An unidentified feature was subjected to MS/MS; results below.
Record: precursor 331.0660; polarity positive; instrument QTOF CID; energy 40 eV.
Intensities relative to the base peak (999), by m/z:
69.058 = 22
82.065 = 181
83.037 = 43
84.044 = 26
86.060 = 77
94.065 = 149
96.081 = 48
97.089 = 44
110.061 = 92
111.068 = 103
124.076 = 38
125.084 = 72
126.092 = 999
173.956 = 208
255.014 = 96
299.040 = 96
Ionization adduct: [M+H]+. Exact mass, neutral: 330.0579. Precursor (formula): C13H20BrN2O3+. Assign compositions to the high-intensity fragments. 173.956 C5H5BrNO+, 126.092 C7H12NO+, 82.065 C5H8N+. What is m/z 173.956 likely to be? C5H5BrNO+. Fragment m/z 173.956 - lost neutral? C8H15NO2. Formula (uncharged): C13H19BrN2O3. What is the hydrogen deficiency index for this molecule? 5. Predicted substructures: methoxy; tertiary amine; pyridine; pyrrolidine; aryl bromide. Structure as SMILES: COC(CN1CCC(Oc2cncc(Br)c2)C1)OC.
